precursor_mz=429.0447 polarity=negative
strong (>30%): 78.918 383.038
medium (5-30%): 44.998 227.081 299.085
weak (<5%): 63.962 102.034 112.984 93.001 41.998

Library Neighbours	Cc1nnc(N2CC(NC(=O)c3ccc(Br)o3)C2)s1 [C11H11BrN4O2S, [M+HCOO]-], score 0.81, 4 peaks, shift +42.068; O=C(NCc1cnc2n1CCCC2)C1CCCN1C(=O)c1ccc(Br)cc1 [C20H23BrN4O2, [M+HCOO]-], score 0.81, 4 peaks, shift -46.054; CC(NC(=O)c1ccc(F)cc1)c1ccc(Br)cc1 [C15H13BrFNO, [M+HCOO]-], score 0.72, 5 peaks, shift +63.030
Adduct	[M+HCOO]-
Formula	C19H17BrN2O2
Diagnostic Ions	78.918 = bromide; 41.998 = cyanate
Rdbe	12
Smiles	O=C(Nc1cc2c3c(c1)CCC(=O)N3CCC2)c1ccccc1Br
Instrument	Orbitrap ID-X, MSn scans merged into one pseudo-MS2
Collision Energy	stepped or merged NCE 20/30/40/60
